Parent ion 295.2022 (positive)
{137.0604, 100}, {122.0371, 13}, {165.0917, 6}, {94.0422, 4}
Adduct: [M+H]+
Candidate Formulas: C16H26N2O3 (+2.0 ppm), C14H28F2N2S (+2.7 ppm), C15H31ClO3 (-4.2 ppm), C9H23FN8O2 (+7.2 ppm); 13 CHNOPSFCl formulas within 10 ppm
Formula: C16H26N2O3
Fragments: 165.0917 C10H13O2+; 137.0604 C8H9O2+; 122.0371 C7H6O2+; 94.0422 C6H6O+
Groups: methoxy; secondary amine; tertiary amine; benzene ring; morpholine
Smiles: CCOc1ccc(CNCC2CN(C)CCO2)cc1OC
Name: [(4-ethoxy-3-methoxyphenyl)methyl][(4-methylmorpholin-2-yl)methyl]amine
Instrument: Bruker timsTOF Pro 2
Collision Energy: 40 eV
Ccs: 163.8
